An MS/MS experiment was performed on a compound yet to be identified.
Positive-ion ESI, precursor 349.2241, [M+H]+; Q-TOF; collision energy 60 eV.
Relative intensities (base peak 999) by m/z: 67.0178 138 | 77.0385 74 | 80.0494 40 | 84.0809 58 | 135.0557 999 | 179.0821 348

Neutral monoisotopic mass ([M+H]+): 349.2241 - 1.0073 = 348.2168 Da
22 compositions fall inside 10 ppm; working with C18H28N4O3 (+2.0 ppm; RDBE 7).
Proposed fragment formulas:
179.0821 C9H11N2O2+, loss of C9H18N2O
135.0557 C7H7N2O+, loss of C11H22N2O2
84.0809 C5H10N+, loss of C13H19N3O3
80.0494 C5H6N+, loss of C13H23N3O3
67.0178 C4H3O+, loss of C14H26N4O2
These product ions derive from CC1Cc2c(C(=O)N3CC(=O)N(C(C)C)C(C)(C)C3)n[nH]c2C(C)O1, molecular formula C18H28N4O3.
